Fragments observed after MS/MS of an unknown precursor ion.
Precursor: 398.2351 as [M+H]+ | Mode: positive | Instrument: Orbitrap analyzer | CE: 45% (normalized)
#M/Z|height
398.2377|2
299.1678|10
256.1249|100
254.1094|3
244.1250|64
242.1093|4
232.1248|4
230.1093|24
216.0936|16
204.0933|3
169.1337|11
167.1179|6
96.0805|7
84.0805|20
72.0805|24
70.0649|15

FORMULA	C22H28FN5O
SMILES	O=C(CN1CCCN(c2ccnc(Cc3ccc(F)cc3)n2)CC1)N1CCCC1
